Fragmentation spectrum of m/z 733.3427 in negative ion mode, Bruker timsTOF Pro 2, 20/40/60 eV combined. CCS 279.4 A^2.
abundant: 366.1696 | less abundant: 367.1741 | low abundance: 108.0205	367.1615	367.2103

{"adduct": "[2M-H]-", "formula": "C18H21N7O2", "smiles": "O=C(Nc1cnn(CCN2CCOCC2)c1)c1ccc(-n2cnnc2)cc1"}
